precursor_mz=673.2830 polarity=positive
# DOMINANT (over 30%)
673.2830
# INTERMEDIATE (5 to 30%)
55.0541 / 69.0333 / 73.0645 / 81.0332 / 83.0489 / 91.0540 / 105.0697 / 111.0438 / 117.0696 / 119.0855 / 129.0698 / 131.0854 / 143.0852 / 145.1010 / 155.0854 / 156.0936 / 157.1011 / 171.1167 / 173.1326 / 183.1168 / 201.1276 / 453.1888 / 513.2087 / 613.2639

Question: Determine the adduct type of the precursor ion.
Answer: [M+Na]+
Question: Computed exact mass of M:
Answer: 650.2938
Question: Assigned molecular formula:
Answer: C33H46O13
Question: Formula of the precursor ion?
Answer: C33H46NaO13+
Question: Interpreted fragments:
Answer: 111.0438 C6H7O2+; 83.0489 C5H7O+; 73.0645 C4H9O+; 69.0333 C4H5O+; 55.0541 C4H7+
Question: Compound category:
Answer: Carboxylic acids and derivatives / Pentacarboxylic acids and derivatives
Question: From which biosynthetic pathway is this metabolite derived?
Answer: Terpenoids / Diterpenoids / Colensane and Clerodane diterpenoids
Question: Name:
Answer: Clerodendrin b acetate
Question: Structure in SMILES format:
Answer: C12CC(OC(C)=O)C(OC(=O)C(C)(CC)OC(C)=O)C3(CO3)C1(COC(C)=O)C(OC(C)=O)CC(C)C2(C)C1CC2C=COC2O1
Question: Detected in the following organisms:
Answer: Volkameria inermis
Question: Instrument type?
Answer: Orbitrap ID-X
Question: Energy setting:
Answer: stepped or merged NCE 20/45/60
